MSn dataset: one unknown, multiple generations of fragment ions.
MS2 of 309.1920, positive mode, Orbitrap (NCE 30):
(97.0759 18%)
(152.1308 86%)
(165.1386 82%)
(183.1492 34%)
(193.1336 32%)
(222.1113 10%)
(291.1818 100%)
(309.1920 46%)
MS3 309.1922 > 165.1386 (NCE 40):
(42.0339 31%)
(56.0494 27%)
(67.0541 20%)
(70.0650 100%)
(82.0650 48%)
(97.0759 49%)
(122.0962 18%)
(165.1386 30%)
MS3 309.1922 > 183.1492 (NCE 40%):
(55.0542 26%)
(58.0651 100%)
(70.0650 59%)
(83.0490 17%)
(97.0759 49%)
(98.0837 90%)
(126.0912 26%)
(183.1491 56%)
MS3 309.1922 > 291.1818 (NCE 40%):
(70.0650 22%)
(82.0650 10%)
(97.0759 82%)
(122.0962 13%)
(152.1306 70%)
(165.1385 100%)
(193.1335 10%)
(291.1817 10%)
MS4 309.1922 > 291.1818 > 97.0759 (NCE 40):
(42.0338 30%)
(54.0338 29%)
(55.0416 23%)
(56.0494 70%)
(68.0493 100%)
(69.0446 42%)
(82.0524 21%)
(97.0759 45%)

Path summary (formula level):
C15H25N4O3+ -(C5H8N2O3)-> C10H17N2+
C15H25N4O3+ -(C5H6N2O2)-> C10H19N2O+
C15H25N4O3+ -(H2O)-> C15H23N4O2+ -(C10H14N2O2)-> C5H9N2+
- Identify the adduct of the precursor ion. [M+H]+
- Determine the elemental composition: C15H24N4O3
- In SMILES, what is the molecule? Cc1cc(NC(=O)CN2CCN(CC(O)C3CC3)CC2)no1
